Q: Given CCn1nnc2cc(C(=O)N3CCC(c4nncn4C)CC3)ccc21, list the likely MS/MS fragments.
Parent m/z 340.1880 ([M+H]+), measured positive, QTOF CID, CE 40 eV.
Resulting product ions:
90.034 : 63, 91.055 : 54, 117.058 : 64, 118.029 : 999, 174.067 : 509
